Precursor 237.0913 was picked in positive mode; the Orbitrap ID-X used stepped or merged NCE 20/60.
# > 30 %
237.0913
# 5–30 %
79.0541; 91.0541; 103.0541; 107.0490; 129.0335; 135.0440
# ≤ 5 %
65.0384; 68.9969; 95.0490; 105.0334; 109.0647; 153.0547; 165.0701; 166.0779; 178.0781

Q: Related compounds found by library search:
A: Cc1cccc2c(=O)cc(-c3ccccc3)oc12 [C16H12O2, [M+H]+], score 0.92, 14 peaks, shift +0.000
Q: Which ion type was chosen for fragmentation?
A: [M+H]+
Q: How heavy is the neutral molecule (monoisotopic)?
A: 236.0837
Q: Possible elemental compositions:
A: C7H14FN4O2P (+0.8 ppm), C16H12O2 (+1.2 ppm), C9H12N6S (-1.7 ppm), C8H16N2O4S (+4.0 ppm), C11H13ClN4 (+4.9 ppm); 11 CHNOPSFCl formulas within 5 ppm
Q: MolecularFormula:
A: C16H12O2
Q: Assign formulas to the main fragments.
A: 178.0781 C14H10+, 129.0335 C9H5O+, 103.0541 C8H7+, 79.0541 C6H7+
Q: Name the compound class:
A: Flavones
Q: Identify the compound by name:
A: 6-Methylflavone
Q: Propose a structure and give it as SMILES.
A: Cc1ccc2oc(-c3ccccc3)cc(=O)c2c1
